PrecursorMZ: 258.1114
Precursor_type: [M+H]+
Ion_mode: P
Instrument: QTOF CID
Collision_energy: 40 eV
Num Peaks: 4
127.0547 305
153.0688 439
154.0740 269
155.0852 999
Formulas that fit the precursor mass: C15H15NO3 (-4.2 ppm), C7H17ClFN5O2 (-5.3 ppm), C8H21ClN3O2P (-7.3 ppm), C10H18F3NOS (-7.8 ppm), C16H13F2N (+9.8 ppm); 23 CHNOPSFCl formulas within 10 ppm
What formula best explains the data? C15H15NO3
Proposed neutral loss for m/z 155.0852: C3H5NO3
What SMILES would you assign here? CC(C(=O)NCC(=O)O)c1ccc2ccccc2c1
